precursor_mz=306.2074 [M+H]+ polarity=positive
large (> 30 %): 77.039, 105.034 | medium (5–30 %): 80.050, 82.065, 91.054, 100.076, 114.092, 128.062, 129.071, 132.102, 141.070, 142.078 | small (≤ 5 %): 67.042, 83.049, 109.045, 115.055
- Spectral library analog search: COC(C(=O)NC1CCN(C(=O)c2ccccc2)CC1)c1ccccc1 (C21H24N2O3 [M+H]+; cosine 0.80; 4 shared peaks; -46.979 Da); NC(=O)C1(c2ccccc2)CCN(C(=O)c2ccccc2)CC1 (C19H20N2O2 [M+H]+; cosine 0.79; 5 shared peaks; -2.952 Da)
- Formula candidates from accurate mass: C11H27N7OS (+1.1 ppm), C18H27NO3 (+3.4 ppm), C16H29F2NS (+4.1 ppm); 10 CHNOPSFCl formulas within 10 ppm
- Composition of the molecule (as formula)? C18H27NO3
- Annotate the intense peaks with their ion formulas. 142.078 C11H10+; 141.070 C11H9+; 129.071 C10H9+; 114.092 C6H12NO+; 100.076 C5H10NO+; 82.065 C5H8N+; 80.050 C5H6N+; 77.039 C6H5+
- Proposed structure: C1C(OC)CC(CO)N1C(=O)CCC(C)(C)c1ccccc1
- Instrument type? Bruker timsTOF Pro 2
- Which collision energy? 60 eV
- Collision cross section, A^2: 168.7
